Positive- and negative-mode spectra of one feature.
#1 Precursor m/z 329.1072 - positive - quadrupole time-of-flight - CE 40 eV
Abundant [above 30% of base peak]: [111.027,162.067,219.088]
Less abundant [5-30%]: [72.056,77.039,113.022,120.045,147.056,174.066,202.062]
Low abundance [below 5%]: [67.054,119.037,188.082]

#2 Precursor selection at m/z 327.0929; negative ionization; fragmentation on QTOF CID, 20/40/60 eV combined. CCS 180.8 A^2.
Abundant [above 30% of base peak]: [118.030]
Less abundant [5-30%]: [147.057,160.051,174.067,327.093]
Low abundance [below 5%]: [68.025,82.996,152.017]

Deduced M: 328.0999 from 329.1072 as [M+H]+; 328.1002 from 327.0929 as [M-H]-.
formula	C16H16N4O2S
fragments	from the [M-H]- precursor, 174.067 C9H8N3O-; 160.051 C8H6N3O-; 118.030 C7H4NO-; 82.996 C4H3S-
smiles	CC(NC(=O)COc1ccccc1-c1nnc[nH]1)c1cccs1
